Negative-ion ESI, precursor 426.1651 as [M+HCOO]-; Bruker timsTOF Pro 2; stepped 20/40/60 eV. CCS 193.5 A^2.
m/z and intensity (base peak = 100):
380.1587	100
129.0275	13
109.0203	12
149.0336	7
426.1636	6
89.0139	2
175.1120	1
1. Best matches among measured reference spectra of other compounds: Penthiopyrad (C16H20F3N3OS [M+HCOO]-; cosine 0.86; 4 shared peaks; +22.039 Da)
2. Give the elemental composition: C19H22F3N3O2
3. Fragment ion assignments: 380.1587 C19H21F3N3O2-, 129.0275 C5H3F2N2-, 109.0203 C5H2FN2-
4. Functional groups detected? amide; methoxy; benzene ring; pyrazole; trifluoromethyl
5. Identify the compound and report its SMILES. COc1cccc(C2(CNC(=O)c3cnn(CC(F)(F)F)c3)CCCC2)c1
